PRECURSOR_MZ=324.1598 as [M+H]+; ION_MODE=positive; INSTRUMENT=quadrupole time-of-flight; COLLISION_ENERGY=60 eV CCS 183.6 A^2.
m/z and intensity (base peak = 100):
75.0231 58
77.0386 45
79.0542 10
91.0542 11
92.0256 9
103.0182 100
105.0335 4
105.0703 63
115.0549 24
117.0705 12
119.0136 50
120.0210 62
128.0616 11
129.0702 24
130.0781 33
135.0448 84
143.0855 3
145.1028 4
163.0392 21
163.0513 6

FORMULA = C20H21NO3
SMILES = COC(=O)c1ccc(C(=O)NC(c2ccc(C)cc2)C2CC2)cc1
